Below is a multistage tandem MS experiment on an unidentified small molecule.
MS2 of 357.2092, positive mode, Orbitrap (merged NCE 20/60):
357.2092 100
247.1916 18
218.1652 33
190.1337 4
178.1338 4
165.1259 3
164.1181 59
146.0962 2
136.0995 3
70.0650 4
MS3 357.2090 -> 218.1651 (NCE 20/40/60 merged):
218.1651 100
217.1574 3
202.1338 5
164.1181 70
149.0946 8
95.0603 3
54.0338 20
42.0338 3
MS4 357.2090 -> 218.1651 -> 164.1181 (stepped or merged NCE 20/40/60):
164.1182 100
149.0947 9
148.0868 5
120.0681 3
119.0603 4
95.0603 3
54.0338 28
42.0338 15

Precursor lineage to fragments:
C17H27F2N4O2+ -(C4H7F2NO2)-> C13H20N3+ -(C4H6)-> C9H14N3+
PRECURSOR_TYPE: [M+H]+
Empirical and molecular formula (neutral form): C17H26F2N4O2
Structure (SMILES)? Cc1cc(N2CCC(N(C)C(=O)COC(F)F)CC2)nc(C(C)C)n1
